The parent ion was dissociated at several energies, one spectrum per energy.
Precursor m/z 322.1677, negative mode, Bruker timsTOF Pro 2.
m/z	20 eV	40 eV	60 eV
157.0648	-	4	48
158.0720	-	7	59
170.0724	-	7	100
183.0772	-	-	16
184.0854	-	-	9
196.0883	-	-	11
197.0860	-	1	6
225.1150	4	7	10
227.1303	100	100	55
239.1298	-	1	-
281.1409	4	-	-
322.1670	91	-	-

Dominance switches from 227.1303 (C13H15N4-) to 170.0724 (C10H8N3-) across the collision energy range.
Adduct: [M-H]-
Fragments: 227.1303 C13H15N4-, 225.1150 C13H13N4-, 196.0883 C12H10N3-, 183.0772 C11H9N3-, 170.0724 C10H8N3-, 158.0720 C9H8N3-
Formula: C18H21N5O
Smiles: Cc1nocc1CN1CCCC(c2n[nH]c(-c3ccccc3)n2)C1
